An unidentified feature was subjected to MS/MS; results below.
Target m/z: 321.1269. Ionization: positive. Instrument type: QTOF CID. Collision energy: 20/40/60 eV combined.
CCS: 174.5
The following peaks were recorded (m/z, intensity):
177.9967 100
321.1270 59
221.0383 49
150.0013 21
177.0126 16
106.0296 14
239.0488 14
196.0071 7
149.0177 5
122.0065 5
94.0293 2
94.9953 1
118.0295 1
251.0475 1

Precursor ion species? [M+H]+
Precursor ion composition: C16H21N2O3S+
Which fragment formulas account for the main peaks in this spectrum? 221.0383 C10H9N2O2S+, 177.9967 C8H4NO2S+, 150.0013 C7H4NOS+
Elemental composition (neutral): C16H20N2O3S
What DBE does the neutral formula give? 8
Suggested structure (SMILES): CC(C)CC1COCCN1C(=O)c1csc(-c2ccoc2)n1
